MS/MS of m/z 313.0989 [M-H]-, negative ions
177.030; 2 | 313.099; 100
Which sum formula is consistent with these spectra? C17H15FN2O3. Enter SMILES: CC(CNC(=O)c1cccc2[nH]c(=O)oc12)c1cccc(F)c1. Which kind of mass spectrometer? Orbitrap ID-X. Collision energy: 20% (normalized).
